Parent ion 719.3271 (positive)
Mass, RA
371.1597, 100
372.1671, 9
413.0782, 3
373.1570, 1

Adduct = [2M+Na]+
Formula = C19H20N6O
Fragments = 371.1597 C19H20N6NaO+
Instrument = Bruker timsTOF Pro 2
Collision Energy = 20 eV
Ccs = 254.3
